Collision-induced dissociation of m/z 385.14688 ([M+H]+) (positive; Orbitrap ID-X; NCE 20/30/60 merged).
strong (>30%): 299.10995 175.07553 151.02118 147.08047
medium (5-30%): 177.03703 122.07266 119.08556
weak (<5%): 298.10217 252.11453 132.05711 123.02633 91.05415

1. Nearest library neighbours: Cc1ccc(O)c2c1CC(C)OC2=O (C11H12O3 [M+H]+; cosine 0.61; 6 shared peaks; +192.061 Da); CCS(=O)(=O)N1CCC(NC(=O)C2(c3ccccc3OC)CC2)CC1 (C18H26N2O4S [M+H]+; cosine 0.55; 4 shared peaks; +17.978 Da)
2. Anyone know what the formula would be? C22H24O4S
3. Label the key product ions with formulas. 299.10995 C18H19O2S+, 177.03703 C10H9OS+, 175.07553 C11H11O2+, 151.02118 C8H7OS+, 147.08047 C10H11O+
4. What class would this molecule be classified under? Chalcones and dihydrochalcones
5. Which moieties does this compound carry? carboxylic acid; ketone; thioether; benzene ring
6. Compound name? Elafibranor
7. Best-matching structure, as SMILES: CSc1ccc(C(=O)C=Cc2cc(C)c(OC(C)(C)C(=O)O)c(C)c2)cc1
